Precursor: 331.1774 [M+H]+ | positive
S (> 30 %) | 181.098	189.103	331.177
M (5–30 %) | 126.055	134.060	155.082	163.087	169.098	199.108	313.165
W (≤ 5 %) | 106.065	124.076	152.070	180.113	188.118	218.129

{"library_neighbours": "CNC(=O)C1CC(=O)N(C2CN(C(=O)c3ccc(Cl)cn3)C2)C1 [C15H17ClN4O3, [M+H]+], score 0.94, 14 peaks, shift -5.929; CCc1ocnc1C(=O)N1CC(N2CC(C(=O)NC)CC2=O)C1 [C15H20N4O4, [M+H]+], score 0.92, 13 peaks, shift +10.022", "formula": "C17H22N4O3", "smiles": "CCc1cccc(C(=O)N2CC(N3CC(C(=O)NC)CC3=O)C2)n1", "instrument": "Bruker timsTOF Pro 2", "collision_energy": "20 eV", "ccs": "174.9"}
